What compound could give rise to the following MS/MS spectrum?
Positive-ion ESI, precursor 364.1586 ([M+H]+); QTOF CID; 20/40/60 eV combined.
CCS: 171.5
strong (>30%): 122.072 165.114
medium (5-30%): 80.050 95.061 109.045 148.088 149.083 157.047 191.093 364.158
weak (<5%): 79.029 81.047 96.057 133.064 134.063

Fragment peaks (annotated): 157.047 C8H7F2O+, 122.072 C6H8N3+, 109.045 C7H6F+, 95.061 C5H7N2+, 80.050 C5H6N+. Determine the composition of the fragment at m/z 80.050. C5H6N+. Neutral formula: C17H19F2N5O2. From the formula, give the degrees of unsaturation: 10. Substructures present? aniline nitrogen, urea, benzene ring, piperazine, pyrimidine. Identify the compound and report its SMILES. O=C(NCc1ccccc1OC(F)F)N1CCN(c2ncccn2)CC1.
